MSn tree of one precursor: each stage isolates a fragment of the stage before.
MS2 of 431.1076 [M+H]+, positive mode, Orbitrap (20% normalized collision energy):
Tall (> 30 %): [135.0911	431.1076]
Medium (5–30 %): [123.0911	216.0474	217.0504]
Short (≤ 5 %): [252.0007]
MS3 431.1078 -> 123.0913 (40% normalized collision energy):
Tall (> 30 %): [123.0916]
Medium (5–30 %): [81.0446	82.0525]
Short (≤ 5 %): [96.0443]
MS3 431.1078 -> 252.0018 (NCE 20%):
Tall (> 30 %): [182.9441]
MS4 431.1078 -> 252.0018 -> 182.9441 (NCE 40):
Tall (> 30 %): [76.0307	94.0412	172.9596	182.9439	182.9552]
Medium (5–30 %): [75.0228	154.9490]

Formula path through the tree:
C20H24BrN4O2+ -(C13H13BrN2O2)-> C7H11N2+
C20H24BrN4O2+ -(C9H13N3O)-> C11H11BrNO+ -(C4H7N)-> C7H4BrO+
formula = C20H23BrN4O2
name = 1-(4-bromobenzoyl)-N-({5H,6H,7H,8H-imidazo[1,2-a]pyridin-3-yl}methyl)pyrrolidine-2-carboxamide
smiles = O=C(NCc1cnc2n1CCCC2)C1CCCN1C(=O)c1ccc(Br)cc1
